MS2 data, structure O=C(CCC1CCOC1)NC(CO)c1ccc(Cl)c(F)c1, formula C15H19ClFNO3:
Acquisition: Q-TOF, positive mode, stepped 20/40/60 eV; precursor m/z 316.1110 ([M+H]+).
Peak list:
81.070;28 C6H9+
83.049;100 C5H7O+
109.045;32 C7H6F+
125.016;23 C7H6Cl+
127.076;64 C7H11O2+
155.006;25 C8H5ClF+
173.017;27 C8H7ClFO+
316.112;36 C15H20ClFNO3+
Ion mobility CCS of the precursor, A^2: 174.6
